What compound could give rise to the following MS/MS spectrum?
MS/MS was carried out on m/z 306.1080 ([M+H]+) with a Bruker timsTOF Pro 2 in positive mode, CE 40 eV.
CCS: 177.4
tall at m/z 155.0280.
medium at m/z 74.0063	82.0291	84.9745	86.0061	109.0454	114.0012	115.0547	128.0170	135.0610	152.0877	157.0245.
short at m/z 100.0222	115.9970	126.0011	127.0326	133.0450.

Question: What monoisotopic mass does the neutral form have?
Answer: 305.0998
Question: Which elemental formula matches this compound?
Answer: C15H16FN3OS
Question: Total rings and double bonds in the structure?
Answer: 9
Question: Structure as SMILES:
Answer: CNc1snc(C)c1C(=O)NC1CC1c1cccc(F)c1
